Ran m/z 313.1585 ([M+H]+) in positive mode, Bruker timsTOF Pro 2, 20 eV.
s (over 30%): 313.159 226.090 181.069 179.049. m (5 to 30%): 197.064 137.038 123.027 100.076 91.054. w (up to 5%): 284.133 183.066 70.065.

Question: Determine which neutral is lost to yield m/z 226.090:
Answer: C4H9NO
Question: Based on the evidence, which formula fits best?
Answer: C15H24N2O3S
Question: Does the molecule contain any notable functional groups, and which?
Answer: amide, sulfonamide, benzene ring
Question: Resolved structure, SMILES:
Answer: CN(C)C(=O)CCNS(=O)(=O)c1ccccc1C(C)(C)C
